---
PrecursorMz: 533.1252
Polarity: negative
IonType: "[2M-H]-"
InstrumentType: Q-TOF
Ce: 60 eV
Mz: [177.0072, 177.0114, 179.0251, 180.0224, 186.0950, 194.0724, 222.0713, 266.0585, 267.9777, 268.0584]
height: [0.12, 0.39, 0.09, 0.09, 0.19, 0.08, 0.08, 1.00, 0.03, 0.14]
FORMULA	C13H14ClNO3
GROUPS	carboxylic acid; amide; benzene ring; aryl chloride
SMILES	c1(Cl)ccccc1C1CC1C(=O)N(C)CC(=O)O
